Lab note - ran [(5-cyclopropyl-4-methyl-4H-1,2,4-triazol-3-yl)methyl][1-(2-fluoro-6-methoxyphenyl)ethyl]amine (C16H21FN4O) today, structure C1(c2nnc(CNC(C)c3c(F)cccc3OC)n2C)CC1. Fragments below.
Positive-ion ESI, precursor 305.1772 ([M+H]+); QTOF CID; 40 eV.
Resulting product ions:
68.0497 / 39
77.0390 / 45 <C6H5+>
82.0652 / 33
103.0550 / 305
105.0700 / 20 <C8H9+>
123.0615 / 65 <C8H8F+>
124.0877 / 810
133.0652 / 40 <C9H9O+>
136.0877 / 423
138.0483 / 142
153.0719 / 999 <C9H10FO+>
153.1141 / 134
